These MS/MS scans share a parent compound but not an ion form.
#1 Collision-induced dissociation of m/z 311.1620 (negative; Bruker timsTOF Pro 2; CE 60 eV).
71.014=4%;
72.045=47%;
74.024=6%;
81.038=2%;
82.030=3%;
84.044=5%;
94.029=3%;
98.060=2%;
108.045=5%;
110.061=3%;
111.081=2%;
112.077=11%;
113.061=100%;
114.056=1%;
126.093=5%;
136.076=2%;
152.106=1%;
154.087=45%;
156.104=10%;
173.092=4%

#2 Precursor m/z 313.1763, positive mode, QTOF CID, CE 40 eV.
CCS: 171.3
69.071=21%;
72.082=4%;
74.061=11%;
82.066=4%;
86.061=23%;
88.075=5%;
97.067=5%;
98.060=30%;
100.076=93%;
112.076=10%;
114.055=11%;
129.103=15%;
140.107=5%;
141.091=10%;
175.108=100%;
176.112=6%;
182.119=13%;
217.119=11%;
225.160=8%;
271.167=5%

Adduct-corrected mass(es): 312.1693 from 311.1620 as [M-H]-; 312.1690 from 313.1763 as [M+H]+.
1. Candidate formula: C15H24N2O5
2. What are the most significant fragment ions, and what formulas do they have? from the [M-H]- precursor, 156.104 C8H14NO2-, 154.087 C8H12NO2-, 113.061 C6H9O2-, 112.077 C6H10NO-, 72.045 C3H6NO-
3. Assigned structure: CC(=O)N(CC(=O)O)CC1CN(C(=O)C2CC(C)C2)CCO1
4. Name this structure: 2-(N-{[4-(3-methylcyclobutanecarbonyl)morpholin-2-yl]methyl}acetamido)acetic acid
